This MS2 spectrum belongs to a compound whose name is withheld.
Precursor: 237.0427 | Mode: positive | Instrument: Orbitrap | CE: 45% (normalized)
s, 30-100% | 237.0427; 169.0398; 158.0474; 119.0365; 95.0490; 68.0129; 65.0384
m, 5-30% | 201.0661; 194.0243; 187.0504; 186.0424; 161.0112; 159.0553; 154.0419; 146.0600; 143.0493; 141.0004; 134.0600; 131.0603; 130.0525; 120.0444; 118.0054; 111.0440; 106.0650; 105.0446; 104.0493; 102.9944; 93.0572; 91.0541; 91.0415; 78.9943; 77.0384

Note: [M+H]+ assumed; M = 237.0427 - 1.0073 = 236.0354 Da.
Elemental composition C11H9ClN2O2 (+0.7 ppm, RDBE 8), picked from 12 formulas within 5 ppm.
Candidate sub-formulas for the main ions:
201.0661 C11H9N2O2+, loss of hydrogen chloride (ClH)
194.0243 C9H7ClN2O+, loss of C2H3O
187.0504 C10H7N2O2+, loss of CH3Cl
186.0424 C10H6N2O2+, loss of CH4Cl
169.0398 C10H5N2O+, loss of CH5ClO
161.0112 C5H6ClN2O2+, loss of C6H4
159.0553 C9H7N2O+, loss of C2H3ClO
158.0474 C9H6N2O+, loss of C2H4ClO
77.0384 C6H5+, loss of C5H5ClN2O2; phenyl
Fragment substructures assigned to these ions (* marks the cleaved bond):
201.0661 *c1cc(OC)c(=O)n(-c2ccccc2)n1
187.0504 *Oc1cc(*)nn(-c2ccccc2)c1=O
186.0424 *Oc1cc(*)nn(-c2ccccc2)c1=O
169.0398 *c1cc(*)c(=O)n(-c2ccccc2)n1
ID: COc1cc(Cl)nn(-c2ccccc2)c1=O  FORMULA: C11H9ClN2O2
